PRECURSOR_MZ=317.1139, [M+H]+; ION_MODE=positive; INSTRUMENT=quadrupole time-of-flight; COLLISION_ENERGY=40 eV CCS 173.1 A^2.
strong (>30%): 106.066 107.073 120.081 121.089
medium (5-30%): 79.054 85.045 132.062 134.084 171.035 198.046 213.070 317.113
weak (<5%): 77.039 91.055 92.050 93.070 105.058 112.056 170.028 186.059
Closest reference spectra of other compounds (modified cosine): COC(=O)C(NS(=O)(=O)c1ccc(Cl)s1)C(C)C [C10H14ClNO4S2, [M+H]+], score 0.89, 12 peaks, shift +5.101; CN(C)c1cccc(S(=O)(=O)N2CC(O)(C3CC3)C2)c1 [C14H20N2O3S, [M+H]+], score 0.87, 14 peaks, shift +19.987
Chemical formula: C14H18F2N2O2S
What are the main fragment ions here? 198.046 C8H10N2O2S+, 132.062 C6H8F2N+, 121.089 C8H11N+, 107.073 C7H9N+, 106.066 C7H8N+
Structure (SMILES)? CN(C)c1cccc(S(=O)(=O)N2CC3(CCC3(F)F)C2)c1
